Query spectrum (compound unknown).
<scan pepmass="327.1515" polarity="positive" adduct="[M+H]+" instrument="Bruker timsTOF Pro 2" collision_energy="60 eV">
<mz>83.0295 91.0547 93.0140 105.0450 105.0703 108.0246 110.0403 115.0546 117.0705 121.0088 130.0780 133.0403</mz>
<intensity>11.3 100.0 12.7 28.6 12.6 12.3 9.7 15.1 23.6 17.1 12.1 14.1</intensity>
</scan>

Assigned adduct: [M+H]+. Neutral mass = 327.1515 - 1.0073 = 326.1442 Da.
Accurate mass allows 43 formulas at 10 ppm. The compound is C19H19FN2O2 (+3.6 ppm, 11 rings plus double bonds).
Top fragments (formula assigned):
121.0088 C7H2FO+, loss of C12H18N2O
115.0546 C9H7+, loss of C10H13FN2O2
108.0246 C6H3FN+, loss of C13H17NO2
105.0703 C8H9+, loss of C11H11FN2O2
105.0450 C6H5N2+, loss of C13H15FO2
93.0140 C6H2F+, loss of C13H18N2O2
91.0547 C7H7+, loss of C12H13FN2O2; benzyl/tropylium
Best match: c1ccccc1CC(C(=O)Nc1ccc(F)c(C(N)=O)c1)C1CC1 [C19H19FN2O2]
